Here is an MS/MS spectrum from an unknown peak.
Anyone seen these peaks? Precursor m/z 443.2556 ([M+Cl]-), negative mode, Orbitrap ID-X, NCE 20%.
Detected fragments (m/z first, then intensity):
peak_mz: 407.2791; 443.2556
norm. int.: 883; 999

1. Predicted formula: C24H40O5
2. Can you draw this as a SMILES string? CC(CCC(=O)O)C1CCC2C3C(O)CC4CC(O)CCC4(C)C3CC(O)C12C
